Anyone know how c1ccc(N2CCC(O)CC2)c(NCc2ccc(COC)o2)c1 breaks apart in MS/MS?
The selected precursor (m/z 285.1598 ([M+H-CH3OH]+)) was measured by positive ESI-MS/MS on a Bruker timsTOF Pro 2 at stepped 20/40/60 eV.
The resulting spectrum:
Mass, norm. int., ion
103.055, 100, C8H7+
116.051, 63, C8H6N+
128.062, 100, C10H8+
130.053, 30, C8H6N2+
147.092, 73, C9H11N2+
241.133, 10, C15H17N2O+
Collision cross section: 160.9
